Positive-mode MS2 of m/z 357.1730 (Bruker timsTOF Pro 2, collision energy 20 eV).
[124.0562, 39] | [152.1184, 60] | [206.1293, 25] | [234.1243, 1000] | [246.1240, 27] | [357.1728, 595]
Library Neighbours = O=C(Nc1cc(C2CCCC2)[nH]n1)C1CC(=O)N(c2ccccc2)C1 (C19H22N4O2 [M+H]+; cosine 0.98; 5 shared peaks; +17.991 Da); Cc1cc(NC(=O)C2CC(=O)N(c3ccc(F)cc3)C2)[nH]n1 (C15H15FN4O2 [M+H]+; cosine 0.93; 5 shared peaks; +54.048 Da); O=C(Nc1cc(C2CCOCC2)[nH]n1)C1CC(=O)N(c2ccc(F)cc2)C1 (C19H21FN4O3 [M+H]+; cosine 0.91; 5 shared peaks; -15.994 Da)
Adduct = [M+H]+
Formula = C19H21FN4O2
Groups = amide; lactam; benzene ring; pyrazole; aryl fluoride
Smiles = c1(C2CCCC2)cc(NC(=O)C2CC(=O)N(c3ccccc3F)C2)n[nH]1
